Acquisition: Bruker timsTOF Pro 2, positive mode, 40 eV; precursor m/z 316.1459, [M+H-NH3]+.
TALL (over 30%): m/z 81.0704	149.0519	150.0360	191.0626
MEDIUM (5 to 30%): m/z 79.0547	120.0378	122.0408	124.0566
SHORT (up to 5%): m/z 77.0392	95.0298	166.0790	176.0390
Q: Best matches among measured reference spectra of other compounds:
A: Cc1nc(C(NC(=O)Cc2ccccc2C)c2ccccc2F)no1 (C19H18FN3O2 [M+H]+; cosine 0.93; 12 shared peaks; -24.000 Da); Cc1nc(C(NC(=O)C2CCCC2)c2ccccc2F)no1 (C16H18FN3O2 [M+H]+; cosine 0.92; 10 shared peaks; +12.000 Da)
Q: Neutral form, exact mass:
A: 332.1649
Q: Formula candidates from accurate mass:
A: C17H21FN4O2 (+1.0 ppm), C16H25FO6 (+5.0 ppm), C14H27F3O3S (+5.6 ppm), C17H24N4OS (-5.7 ppm); 41 CHNOPSFCl formulas within 10 ppm
Q: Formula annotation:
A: C17H21FN4O2
Q: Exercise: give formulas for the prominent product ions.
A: 191.0626 C10H8FN2O+, 150.0360 C8H5FNO+, 149.0519 C8H6FN2+
Q: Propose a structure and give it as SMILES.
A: c1(C(NC(=O)C2CCCC(N)C2)c2ccccc2F)noc(C)n1
